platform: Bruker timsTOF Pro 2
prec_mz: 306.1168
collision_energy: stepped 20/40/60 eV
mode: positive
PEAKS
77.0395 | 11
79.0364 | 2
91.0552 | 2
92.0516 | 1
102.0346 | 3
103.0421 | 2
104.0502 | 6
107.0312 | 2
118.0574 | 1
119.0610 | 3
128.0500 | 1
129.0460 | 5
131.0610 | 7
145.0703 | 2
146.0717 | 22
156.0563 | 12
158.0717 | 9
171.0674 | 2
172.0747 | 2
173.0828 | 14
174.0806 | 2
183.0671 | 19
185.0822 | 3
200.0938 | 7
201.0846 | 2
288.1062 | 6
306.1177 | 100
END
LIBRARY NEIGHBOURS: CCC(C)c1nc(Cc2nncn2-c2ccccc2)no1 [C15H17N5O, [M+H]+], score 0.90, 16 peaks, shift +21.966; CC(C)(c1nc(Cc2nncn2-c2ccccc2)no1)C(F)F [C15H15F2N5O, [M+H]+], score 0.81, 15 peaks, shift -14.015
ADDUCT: [M+H]+
NEUTRAL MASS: 305.1088
FORMULA: C14H13F2N5O
FRAGMENTS: 158.0717 C9H8N3+, 146.0717 C8H8N3+, 131.0610 C5H8FN2O+
SMILES: FC(F)CCc1nc(Cc2nncn2-c2ccccc2)no1
